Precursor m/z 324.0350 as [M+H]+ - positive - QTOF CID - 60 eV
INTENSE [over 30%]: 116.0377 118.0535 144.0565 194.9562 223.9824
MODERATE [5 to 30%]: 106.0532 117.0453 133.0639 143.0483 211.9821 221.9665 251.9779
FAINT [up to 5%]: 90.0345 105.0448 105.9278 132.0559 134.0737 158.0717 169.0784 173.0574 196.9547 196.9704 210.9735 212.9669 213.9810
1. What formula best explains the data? C13H14BrN3O2
2. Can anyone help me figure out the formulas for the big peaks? 223.9824 C8H7BrN3+, 194.9562 C7H4BrN2+, 144.0565 C8H6N3+, 118.0535 C7H6N2+, 116.0377 C7H4N2+
3. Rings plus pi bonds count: 8
4. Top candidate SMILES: O=C(COCC1CC1)Nc1ncc2[nH]ccc2c1Br
5. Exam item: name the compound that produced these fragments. N-{4-bromo-1H-pyrrolo[2,3-c]pyridin-5-yl}-2-(cyclopropylmethoxy)acetamide
